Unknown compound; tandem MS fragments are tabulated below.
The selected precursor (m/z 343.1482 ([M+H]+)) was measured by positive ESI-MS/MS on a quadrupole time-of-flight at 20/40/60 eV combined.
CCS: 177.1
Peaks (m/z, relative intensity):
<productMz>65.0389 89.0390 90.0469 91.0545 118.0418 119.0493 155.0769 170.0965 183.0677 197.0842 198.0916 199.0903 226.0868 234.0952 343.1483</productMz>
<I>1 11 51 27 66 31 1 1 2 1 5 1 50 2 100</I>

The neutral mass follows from [M+H]+ as 343.1482 - 1.0073 = 342.1409 Da.
Of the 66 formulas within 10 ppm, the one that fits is C19H22N2O2S (+2.1 ppm, RDBE 10).
Fragment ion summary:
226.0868 C14H12NO2+, loss of C5H11NS
198.0916 C13H12NO+, loss of C6H11NOS
119.0493 C8H7O+, loss of C11H16N2OS
118.0418 C8H6O+, loss of C11H17N2OS
91.0545 C7H7+, loss of C12H16N2O2S; benzyl/tropylium
90.0469 C7H6+, loss of C12H17N2O2S
89.0390 C7H5+, loss of C12H18N2O2S
Fragment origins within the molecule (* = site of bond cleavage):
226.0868 *C(=O)c1cccc(COc2ccc(C)nc2)c1
198.0916 *c1cccc(COc2ccc(C)nc2)c1
119.0493 *Cc1cccc(C(*)=O)c1
118.0418 *Cc1cccc(C(*)=O)c1
Thus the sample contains 4-(3-{[(6-methylpyridin-3-yl)oxy]methyl}benzoyl)-1,4-thiazepane (C19H22N2O2S), drawn as Cc1ccc(OCc2cccc(C(=O)N3CCCSCC3)c2)cn1.
